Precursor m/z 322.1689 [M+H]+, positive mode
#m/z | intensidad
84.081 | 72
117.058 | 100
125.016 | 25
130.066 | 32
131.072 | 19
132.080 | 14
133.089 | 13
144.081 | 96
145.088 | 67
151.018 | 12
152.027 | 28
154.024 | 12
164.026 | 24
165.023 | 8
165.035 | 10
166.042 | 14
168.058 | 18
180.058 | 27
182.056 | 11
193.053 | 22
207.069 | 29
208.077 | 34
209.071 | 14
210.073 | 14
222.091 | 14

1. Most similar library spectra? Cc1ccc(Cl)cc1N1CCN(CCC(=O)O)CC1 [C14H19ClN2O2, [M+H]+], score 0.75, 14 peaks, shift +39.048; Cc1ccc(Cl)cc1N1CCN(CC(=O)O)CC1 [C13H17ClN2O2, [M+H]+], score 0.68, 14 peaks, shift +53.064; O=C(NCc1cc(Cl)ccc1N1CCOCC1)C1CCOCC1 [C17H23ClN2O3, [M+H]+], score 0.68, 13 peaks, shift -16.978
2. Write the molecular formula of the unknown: C17H24ClN3O
3. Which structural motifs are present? amide, tertiary amine, aniline nitrogen, benzene ring, piperazine, aryl chloride
4. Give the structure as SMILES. Cc1ccc(Cl)cc1N1CCN(C(C)C(=O)NC2CC2)CC1
5. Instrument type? Bruker timsTOF Pro 2
6. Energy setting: 60 eV
7. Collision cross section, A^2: 184.4
